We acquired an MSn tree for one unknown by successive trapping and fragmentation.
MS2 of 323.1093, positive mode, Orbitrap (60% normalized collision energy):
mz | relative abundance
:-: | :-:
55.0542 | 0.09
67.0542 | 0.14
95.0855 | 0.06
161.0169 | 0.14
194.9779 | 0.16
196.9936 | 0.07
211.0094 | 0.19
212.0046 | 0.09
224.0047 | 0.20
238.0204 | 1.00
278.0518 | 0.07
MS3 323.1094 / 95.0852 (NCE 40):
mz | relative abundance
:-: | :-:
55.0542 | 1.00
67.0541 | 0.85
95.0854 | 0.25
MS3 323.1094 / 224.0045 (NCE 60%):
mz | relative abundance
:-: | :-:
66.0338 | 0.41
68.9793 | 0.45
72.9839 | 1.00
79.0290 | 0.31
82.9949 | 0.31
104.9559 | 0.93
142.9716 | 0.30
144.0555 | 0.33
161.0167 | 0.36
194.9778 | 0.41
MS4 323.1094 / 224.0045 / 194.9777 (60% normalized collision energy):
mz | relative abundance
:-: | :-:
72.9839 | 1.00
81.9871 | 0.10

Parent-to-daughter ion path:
C15H20ClN4S+, minus C8H9ClN4S gives C7H11+
C15H20ClN4S+, minus C6H13N gives C9H7ClN3S+, minus CH3N gives C8H4ClN2S+
Adduct: [M+H]+
Formula: C15H19ClN4S
Smiles: CC(N)C1CCCN(c2ccc(-c3ccc(Cl)s3)nn2)C1
Name: 1-{1-[6-(5-chlorothiophen-2-yl)pyridazin-3-yl]piperidin-3-yl}ethan-1-amine
